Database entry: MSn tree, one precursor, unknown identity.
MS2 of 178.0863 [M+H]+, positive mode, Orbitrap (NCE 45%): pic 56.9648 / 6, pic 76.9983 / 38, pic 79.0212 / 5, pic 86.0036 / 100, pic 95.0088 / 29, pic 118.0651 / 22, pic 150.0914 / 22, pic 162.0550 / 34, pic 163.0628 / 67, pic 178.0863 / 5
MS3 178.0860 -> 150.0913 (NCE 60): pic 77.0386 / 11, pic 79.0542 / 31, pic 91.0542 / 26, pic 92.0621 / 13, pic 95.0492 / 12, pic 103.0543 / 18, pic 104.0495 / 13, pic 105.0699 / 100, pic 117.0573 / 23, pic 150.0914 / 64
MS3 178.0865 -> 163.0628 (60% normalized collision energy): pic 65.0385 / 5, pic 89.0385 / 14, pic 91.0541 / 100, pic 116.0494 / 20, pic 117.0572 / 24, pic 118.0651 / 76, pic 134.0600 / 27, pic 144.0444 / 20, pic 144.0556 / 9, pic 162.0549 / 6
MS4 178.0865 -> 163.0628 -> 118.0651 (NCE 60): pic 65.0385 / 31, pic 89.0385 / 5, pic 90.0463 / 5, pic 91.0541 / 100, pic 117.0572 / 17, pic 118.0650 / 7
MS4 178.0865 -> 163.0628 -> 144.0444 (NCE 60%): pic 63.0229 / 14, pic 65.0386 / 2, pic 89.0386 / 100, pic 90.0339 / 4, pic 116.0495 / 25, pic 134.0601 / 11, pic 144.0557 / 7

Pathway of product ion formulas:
C10H12NO2+ -(CO)-> C9H12NO+
C10H12NO2+ -(CH3)-> C9H9NO2+ -(CHO2)-> C8H8N+
C10H12NO2+ -(CH3)-> C9H9NO2+ -(H3O)-> C9H6NO+
{"formula": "C10H11NO2", "smiles": "CN1CCc2ccc(C(=O)O)cc21", "name": "1-methylindoline-6-carboxylic acid"}
